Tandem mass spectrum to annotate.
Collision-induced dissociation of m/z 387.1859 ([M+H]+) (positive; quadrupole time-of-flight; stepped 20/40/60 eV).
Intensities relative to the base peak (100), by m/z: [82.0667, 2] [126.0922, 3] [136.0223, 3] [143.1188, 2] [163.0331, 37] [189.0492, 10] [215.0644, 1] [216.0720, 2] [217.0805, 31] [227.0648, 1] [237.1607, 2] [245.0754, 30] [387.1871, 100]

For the [M+H]+ case the neutral comes to 387.1859 - 1.0073 = 386.1786 Da.
93 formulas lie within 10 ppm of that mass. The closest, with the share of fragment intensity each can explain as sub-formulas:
C14H25F3N4O5 +2.4 ppm, 92%
C20H26N4O2S +2.5 ppm, 97%
C12H22N10O5 +3.0 ppm, 93%
Fragment-based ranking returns C20H26N4O2S; error = +2.5 ppm, RDBE = 10.
Product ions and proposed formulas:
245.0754 C13H13N2OS+, loss of C7H14N2O
217.0805 C12H13N2S+, loss of C8H14N2O2
189.0492 C10H9N2S+, loss of C10H18N2O2
163.0331 C8H7N2S+, loss of C12H20N2O2
126.0922 C7H12NO+, loss of C13H15N3OS
Fragment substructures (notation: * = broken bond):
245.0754 *C(=O)C1CCN(c2nc3ccccc3s2)CC1
217.0805 *C1CCN(c2nc3ccccc3s2)CC1
Taken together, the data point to C1CC(C(=O)N2CCC(CC(N)=O)CC2)CCN1c1nc2ccccc2s1 (C20H26N4O2S).
